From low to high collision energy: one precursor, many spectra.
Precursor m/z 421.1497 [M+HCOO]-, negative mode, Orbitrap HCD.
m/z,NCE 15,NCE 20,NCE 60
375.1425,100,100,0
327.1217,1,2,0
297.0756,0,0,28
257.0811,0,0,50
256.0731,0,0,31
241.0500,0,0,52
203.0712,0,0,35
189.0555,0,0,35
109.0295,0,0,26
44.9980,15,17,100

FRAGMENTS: 297.0756 C17H13O5-; 257.0811 C15H13O4-; 256.0731 C15H12O4-; 241.0500 C14H9O4-; 203.0712 C12H11O3-; 189.0555 C11H9O3-; 109.0295 C6H5O2-
FORMULA: C20H24O7
NAME: Cycloolivil
SMILES: COc1cc(C2c3cc(O)c(OC)cc3CC(O)(CO)C2CO)ccc1O
REPORTED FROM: Cerbera manghas, Olea capensis and others
